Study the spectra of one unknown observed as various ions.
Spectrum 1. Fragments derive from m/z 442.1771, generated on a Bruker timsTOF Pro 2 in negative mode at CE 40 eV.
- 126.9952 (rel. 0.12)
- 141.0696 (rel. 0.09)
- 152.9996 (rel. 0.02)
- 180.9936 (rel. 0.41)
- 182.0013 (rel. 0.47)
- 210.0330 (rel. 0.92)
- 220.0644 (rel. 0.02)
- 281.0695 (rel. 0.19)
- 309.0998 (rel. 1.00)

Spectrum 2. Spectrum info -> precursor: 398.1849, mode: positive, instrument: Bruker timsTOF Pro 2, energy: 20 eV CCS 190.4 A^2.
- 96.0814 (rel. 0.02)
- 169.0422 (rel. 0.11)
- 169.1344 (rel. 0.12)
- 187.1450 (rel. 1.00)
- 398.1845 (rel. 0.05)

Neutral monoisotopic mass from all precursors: 397.1789 from 442.1771 as [M+HCOO]-; 397.1776 from 398.1849 as [M+H]+.
FORMULA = C19H28ClN3O4
FRAGMENTS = from the [M+HCOO]- precursor, 309.0998 C15H18ClN2O3-; 281.0695 C13H14ClN2O3-; 210.0330 C10H9ClNO2-; 182.0013 C8H5ClNO2-; 180.9936 C8H4ClNO2-
NAME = N-[(4-chloro-2-ethoxyphenyl)methyl]-3-[(dimethylcarbamoyl)methyl]-3-hydroxypiperidine-1-carboxamide
SMILES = CCOc1cc(Cl)ccc1CNC(=O)N1CCCC(O)(CC(=O)N(C)C)C1
